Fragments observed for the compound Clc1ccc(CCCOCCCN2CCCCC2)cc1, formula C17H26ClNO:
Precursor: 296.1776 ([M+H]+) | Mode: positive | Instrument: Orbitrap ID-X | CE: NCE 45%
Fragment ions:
strong [> 30 %] | 98.096 [C6H12N+] 126.127 [C8H16N+]
medium [5–30 %] | 125.015 [C7H6Cl+]
weak [≤ 5 %] | 296.177 [C17H27ClNO+] 70.065 [C4H8N+]
